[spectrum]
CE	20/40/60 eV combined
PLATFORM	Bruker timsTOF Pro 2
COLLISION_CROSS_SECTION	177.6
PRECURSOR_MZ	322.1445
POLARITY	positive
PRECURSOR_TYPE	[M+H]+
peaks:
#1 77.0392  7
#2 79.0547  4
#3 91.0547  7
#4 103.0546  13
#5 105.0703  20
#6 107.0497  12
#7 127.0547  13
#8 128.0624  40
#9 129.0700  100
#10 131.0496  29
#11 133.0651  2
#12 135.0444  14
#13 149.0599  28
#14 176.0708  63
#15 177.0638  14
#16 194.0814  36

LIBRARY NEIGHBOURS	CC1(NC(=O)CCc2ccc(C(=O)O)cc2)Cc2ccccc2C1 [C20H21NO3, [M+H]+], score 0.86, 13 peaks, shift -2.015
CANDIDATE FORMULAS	C9H22ClF2N5O3 (-2.2 ppm), C20H19NO3 (+2.3 ppm), C12H23N3O5S (+4.3 ppm), C15H17F2N5O (-9.0 ppm); 39 CHNOPSFCl formulas within 10 ppm
FORMULA	C20H19NO3
SMILES	O=C(O)c1ccc(CCC(=O)N2C3CCC2c2ccccc23)cc1
